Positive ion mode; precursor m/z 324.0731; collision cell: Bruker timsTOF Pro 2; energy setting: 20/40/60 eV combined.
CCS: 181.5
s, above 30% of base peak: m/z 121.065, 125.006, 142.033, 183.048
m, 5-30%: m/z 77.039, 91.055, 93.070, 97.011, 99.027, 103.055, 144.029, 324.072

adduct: [M+H]+
fragments: 183.048 C9H11O2S+, 142.033 C6H8NOS+, 125.006 C6H5OS+, 99.027 C5H7S+, 77.039 C6H5+
diagnostic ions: 91.055 = benzyl/tropylium, 77.039 = phenyl
formula: C15H17NO3S2
rdbe: 8
groups: amide; benzene ring; thiophene
smiles: Cc1ccc(C(=O)NC(C)c2ccc(S(C)(=O)=O)cc2)s1
